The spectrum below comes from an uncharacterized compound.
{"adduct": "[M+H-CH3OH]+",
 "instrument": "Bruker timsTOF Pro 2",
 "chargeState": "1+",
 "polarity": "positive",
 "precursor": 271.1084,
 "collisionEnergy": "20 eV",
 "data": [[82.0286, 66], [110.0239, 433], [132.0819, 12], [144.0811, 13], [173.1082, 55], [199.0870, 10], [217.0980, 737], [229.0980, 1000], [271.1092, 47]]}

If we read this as [M+H-CH3OH]+, the neutral should be 271.1084 + 31.0189 = 302.1273 Da.
Candidates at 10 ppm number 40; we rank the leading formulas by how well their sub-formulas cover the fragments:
C16H18N2O4 +2.3 ppm, 100%
C10H19N6O3P +5.7 ppm, 100%
C9H15FN8O3 +7.4 ppm, 100%
Equal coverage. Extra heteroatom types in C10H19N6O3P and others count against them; C16H18N2O4 stands (+2.3 ppm, RDBE 9).
How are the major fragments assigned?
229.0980 C13H13N2O2+, loss of C2H2O
217.0980 C12H13N2O2+, loss of C3H2O
173.1082 C11H13N2+, loss of C4H2O3
110.0239 C5H4NO2+, loss of C10H11NO
82.0286 C4H4NO+, loss of C11H11NO2
Likely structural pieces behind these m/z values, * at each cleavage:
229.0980 *CN(C(=O)c1cc(C)no1)c1ccccc1C
217.0980 *N(C(=O)c1cc(C)no1)c1ccccc1C
110.0239 *C(=O)c1cc(C)no1
82.0286 *c1cc(C)no1
The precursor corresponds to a C16H18N2O4 species with structure COC(=O)CCN(C(=O)c1cc(C)no1)c1ccccc1C.
